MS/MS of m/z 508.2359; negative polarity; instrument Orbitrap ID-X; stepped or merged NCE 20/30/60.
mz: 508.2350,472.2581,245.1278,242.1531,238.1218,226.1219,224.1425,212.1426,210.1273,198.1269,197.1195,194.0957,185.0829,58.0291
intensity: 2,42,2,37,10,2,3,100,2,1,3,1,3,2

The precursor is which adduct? [M+Cl]-
Which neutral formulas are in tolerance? C18H37F2N5O7 (+0.8 ppm), C20H43NO9S (+1.4 ppm), C21H39N5O5S (-1.5 ppm), C29H35N3O3 (-2.8 ppm), C21H37ClFN7O2 (-3.4 ppm); 57 CHNOPSFCl formulas within 5 ppm
What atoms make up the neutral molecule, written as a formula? C29H35N3O3
Which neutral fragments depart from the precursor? ClH (hydrogen chloride) to 472.2581
SMILES: CCc1cccc2c3c([nH]c12)C(CC)(CC(=O)NCC1CC(=O)N(Cc2ccccc2)C1)OCC3
